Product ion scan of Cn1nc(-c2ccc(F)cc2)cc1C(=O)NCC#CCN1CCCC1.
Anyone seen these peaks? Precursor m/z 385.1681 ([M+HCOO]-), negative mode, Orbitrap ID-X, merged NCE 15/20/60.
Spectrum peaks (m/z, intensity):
M/Z	RelativeIntensity	assignment
44.9977	0.136
54.0343	0.246	C3H4N-
108.0812	0.103	C7H10N-
120.0249	0.062
175.0671	0.037	C10H8FN2-
268.0887	0.042	C15H11FN3O-
339.1626	1.000	C19H20FN4O-
